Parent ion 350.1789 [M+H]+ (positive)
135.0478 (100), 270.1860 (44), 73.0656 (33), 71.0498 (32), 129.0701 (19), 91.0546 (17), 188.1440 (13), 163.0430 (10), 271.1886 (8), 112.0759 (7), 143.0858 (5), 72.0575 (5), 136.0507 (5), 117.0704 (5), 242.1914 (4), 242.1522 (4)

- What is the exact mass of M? 349.1712
- Top-ranked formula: C19H27NO3S
- Total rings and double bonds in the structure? 7
- Structure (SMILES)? C1CCC12CN(C(=O)C(C)(C)CS(C)(=O)=O)CC2c1ccccc1
- Instrument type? Bruker timsTOF Pro 2
- Energy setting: 40 eV
- CCS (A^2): 183.1
